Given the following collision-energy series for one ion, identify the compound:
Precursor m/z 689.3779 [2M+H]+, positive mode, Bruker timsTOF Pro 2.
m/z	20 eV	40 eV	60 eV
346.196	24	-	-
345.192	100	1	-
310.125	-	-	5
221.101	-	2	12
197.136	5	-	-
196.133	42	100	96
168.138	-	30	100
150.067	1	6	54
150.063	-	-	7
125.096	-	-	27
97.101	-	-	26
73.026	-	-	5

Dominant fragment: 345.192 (C18H25N4O3+) at low energy, 168.138 (C10H18NO+) at high energy.
{"fragments": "345.192 C18H25N4O3+; 196.133 C11H18NO2+; 168.138 C10H18NO+; 150.067 C7H8N3O+; 125.096 C8H13O+; 97.101 C7H13+", "formula": "C18H24N4O3", "smiles": "CC(NC(=O)CC1CCCCC1)C(=O)Nc1ccc2[nH]c(=O)[nH]c2c1"}
